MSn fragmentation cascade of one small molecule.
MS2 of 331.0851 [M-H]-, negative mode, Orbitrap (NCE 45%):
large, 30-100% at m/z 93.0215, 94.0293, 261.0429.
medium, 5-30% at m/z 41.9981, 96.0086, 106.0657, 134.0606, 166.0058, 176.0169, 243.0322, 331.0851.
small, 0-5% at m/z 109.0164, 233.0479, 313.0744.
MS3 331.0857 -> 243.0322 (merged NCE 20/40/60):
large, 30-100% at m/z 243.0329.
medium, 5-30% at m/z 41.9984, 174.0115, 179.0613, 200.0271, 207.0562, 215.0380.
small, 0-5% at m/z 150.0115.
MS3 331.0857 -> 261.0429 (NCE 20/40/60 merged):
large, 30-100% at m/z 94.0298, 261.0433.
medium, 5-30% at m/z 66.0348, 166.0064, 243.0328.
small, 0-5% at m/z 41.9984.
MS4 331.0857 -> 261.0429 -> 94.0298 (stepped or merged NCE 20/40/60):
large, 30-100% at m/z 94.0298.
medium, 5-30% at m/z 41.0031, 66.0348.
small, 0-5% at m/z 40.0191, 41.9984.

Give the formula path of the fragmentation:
C17H16ClN2O3- -(C4H8O2)-> C13H8ClN2O-
C17H16ClN2O3- -(C4H6O)-> C13H10ClN2O2- -(C8H6ClNO)-> C5H4NO-
1. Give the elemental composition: C17H17ClN2O3
2. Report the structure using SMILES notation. Cc1ccc(Cl)cc1NC(=O)c1ccnc(OC2CCOC2)c1
